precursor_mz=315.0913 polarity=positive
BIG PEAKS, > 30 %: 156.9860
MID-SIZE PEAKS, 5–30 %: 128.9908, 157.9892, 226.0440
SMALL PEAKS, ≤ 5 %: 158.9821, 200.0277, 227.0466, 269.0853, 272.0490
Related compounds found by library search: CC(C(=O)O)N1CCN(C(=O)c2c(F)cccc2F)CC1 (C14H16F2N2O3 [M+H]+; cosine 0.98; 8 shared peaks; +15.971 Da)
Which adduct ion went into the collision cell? [M+H]+
Composition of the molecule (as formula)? C14H16ClFN2O3
Major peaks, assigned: 226.0440 C11H10ClFNO+; 156.9860 C7H3ClFO+; 128.9908 C6H3ClF+
2D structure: CC(C(=O)O)N1CCN(C(=O)c2c(F)cccc2Cl)CC1
Instrument: Bruker timsTOF Pro 2
Energy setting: 40 eV
CCS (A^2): 168.9
